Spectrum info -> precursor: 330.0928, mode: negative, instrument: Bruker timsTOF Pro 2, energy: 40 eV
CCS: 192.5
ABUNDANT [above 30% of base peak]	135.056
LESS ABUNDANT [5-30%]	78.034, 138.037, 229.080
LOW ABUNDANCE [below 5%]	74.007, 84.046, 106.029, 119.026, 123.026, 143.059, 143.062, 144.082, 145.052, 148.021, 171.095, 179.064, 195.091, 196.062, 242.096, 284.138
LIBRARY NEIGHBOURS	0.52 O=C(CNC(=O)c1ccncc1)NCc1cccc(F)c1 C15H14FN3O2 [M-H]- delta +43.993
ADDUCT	[M-H]-
NEUTRAL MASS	331.0991
FORMULA	C16H17N3O3S
FRAGMENTS	135.056 C7H7N2O-; 119.026 C6H3N2O-; 78.034 C5H4N-
NAME	6-[methyl(2-methyl-4,5,6,7-tetrahydro-1,3-benzothiazol-7-yl)carbamoyl]pyridine-2-carboxylic acid
SMILES	Cc1nc2c(s1)C(N(C)C(=O)c1cccc(C(=O)O)n1)CCC2
